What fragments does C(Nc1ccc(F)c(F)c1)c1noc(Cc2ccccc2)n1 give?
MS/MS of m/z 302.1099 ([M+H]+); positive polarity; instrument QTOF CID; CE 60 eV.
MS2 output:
mz,intensity,formula
91.054,100,C7H7+
113.020,13,C6H3F2+
129.039,25,C6H5F2N+
137.052,15,
140.031,14,C7H4F2N+
142.047,9,C7H6F2N+
147.035,8,
155.042,20,
